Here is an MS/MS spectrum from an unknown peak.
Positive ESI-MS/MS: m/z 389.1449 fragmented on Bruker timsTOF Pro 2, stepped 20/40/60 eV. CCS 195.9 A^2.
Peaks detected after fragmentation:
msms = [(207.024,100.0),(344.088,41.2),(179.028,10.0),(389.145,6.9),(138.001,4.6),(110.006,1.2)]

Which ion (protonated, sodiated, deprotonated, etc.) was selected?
[M+H]+
Deduce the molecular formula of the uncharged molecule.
C19H21FN4O2S
Q: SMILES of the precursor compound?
Cc1c(C(=O)NCC(c2cccc(F)c2)N(C)C)sc2ncn(C)c(=O)c12
